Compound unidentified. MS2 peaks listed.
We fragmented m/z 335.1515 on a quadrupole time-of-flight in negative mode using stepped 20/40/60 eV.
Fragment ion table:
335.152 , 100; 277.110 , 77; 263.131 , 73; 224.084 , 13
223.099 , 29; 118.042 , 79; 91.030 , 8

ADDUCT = [M-H]-
FRAGMENTS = 277.110 C16H13N4O-, 263.131 C16H15N4-, 118.042 C6H4N3-
FORMULA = C19H20N4O2
GROUPS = amide, benzene ring, pyridine
SMILES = C=CCOC(C)C(=O)Nc1ccc(Cc2nnc3ccccn23)cc1
